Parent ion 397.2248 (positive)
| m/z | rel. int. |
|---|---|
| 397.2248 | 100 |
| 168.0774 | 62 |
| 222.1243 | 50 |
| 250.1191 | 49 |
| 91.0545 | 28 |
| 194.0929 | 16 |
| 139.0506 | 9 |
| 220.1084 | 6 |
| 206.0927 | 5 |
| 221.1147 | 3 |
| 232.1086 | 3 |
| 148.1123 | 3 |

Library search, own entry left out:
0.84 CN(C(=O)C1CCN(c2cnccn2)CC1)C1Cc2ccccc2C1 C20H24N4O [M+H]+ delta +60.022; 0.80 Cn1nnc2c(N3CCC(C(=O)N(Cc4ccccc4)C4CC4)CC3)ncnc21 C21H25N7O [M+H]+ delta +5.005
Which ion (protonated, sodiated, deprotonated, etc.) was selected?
[M+H]+
Candidate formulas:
C22H28N4O3 (+3.5 ppm), C19H32N4O3S (-5.0 ppm), C22H31ClF2N2 (+7.9 ppm); 62 CHNOPSFCl formulas within 10 ppm
What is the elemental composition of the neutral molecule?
C22H28N4O3
Signature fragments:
91.0545 = benzyl/tropylium
Give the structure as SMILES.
c1cccc(CN(C(=O)C2CCN(c3nc(OC)cc(OC)n3)CC2)C2CC2)c1
MS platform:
Bruker timsTOF Pro 2
Collision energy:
stepped 20/40/60 eV
Collision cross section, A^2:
189.6
